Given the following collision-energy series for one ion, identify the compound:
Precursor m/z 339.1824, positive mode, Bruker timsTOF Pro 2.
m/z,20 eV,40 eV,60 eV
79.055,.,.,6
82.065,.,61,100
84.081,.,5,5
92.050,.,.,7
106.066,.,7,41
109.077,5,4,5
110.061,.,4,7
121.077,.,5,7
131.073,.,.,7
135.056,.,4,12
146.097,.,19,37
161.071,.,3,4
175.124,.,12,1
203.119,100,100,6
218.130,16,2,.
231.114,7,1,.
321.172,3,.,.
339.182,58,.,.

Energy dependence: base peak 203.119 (C12H15N2O+) at low CE -> 82.065 (C5H8N+) at high CE.
{"adduct": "[M+H]+", "fragments": "218.130 C12H16N3O+; 203.119 C12H15N2O+; 175.124 C11H15N2+; 135.056 C7H7N2O+; 106.066 C7H8N+; 82.065 C5H8N+", "formula": "C19H22N4O2", "smiles": "Cc1cccc(NC(=O)C2CCCN2CC(=O)Nc2ccccc2)n1"}
